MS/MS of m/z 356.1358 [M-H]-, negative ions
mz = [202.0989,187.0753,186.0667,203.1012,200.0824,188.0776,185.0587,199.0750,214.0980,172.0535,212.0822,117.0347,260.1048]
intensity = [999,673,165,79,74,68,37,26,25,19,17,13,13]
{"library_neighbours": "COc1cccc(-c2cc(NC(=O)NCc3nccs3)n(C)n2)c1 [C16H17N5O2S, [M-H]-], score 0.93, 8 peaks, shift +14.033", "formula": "C17H19N5O4", "fragments": "202.0989 C11H12N3O-; 200.0824 C11H10N3O-; 186.0667 C10H8N3O-", "groups": "amide; methoxy; benzene ring; pyrazole", "smiles": "COc1cccc(-c2cc(NC(=O)COCc3nc(C)no3)n(C)n2)c1", "instrument": "Bruker timsTOF Pro 2", "collision_energy": "40 eV", "ccs": "208.7"}
